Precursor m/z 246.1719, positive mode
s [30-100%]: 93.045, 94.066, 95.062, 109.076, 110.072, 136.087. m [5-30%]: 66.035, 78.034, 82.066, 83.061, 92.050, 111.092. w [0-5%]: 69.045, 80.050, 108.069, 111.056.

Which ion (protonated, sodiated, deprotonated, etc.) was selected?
[M+H]+
Write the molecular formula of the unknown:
C13H19N5
Which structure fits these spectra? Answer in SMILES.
Cc1cnc(NCCn2ccnc2C(C)C)nc1
Identify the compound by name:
5-methyl-N-{2-[2-(propan-2-yl)-1H-imidazol-1-yl]ethyl}pyrimidin-2-amine
Which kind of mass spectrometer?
Bruker timsTOF Pro 2
Which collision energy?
60 eV
Collision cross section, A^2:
155.4
